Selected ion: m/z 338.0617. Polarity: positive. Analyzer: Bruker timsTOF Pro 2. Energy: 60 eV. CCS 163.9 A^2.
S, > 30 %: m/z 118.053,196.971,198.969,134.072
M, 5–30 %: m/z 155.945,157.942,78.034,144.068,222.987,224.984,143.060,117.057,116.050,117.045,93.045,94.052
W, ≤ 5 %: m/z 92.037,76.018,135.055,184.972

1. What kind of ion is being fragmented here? [M+H]+
2. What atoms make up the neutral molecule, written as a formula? C13H16BrN5O
3. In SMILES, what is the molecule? c1ccnc(N2CC(OC)CC2c2nc(C)n[nH]2)c1Br
4. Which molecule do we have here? 3-bromo-2-[(2S,4R)-4-methoxy-2-(3-methyl-1H-1,2,4-triazol-5-yl)pyrrolidin-1-yl]pyridine
